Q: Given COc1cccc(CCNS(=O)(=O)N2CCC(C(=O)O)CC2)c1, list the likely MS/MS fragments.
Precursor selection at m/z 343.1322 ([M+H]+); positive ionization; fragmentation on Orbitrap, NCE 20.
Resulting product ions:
```text
135.0805 100 C9H11O+
112.0757 12 C6H10NO+
130.0863 10 C6H12NO2+
214.0536 9 C9H12NO3S+
325.1218 8 C15H21N2O4S+
152.1071 6 C9H14NO+
343.1319 5 C15H23N2O5S+
263.1754 4
164.0377 3 C5H10NO3S+
191.0488 3
192.0327 2 C6H10NO4S+
```
